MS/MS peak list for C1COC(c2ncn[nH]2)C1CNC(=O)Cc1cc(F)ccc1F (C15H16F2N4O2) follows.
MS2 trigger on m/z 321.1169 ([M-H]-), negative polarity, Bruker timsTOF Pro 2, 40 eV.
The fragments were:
productMz = { 82.0406, 96.0199, 108.0566, 121.0650, 127.0370, 137.0840, 167.0935 };
ab = { 4, 2, 8, 3, 10, 5, 100 };
annotation = ["C3H4N3-", "C3H2N3O-", "C5H6N3-", "", "C7H5F2-", "", "C7H11N4O-"]
